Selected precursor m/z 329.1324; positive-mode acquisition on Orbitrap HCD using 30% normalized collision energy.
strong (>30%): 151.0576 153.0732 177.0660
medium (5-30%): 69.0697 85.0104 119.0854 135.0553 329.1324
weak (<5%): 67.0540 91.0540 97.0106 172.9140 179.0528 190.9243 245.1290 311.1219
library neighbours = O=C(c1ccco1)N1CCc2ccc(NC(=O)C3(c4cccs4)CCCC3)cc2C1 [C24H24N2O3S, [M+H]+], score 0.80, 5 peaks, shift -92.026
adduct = [M+H]+
formula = C18H20N2O2S
fragments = 177.0660 C9H9N2O2+; 153.0732 C9H13S+; 151.0576 C9H11S+
smiles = CC(=O)Nc1cccc(NC(=O)C2(c3cccs3)CCCC2)c1
